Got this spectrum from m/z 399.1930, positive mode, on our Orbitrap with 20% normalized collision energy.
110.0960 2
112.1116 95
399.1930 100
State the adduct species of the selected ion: [M+H]+
Q: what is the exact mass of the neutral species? 398.1855
Possible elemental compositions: C23H22N6O (+0.5 ppm), C16H28F2N2O7 (-1.8 ppm), C13H31N6O4PS (-2.0 ppm), C17H32FO7P (-3.1 ppm); 47 CHNOPSFCl formulas within 5 ppm
MolecularFormula: C23H22N6O
Elemental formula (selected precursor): C23H23N6O+
Peak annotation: 112.1116 C7H14N+
State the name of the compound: 4-(3-{1-[2-(PIPERIDIN-1-YL)ETHYL]-1H-1,3-BENZODIAZOL-5-YL}-1,2,4-OXADIAZOL-5-YL)BENZONITRILE
Molecular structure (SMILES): c1cc(-c2nc(-c3ccc4c(c3)ncn4CCN3CCCCC3)no2)ccc1C#N
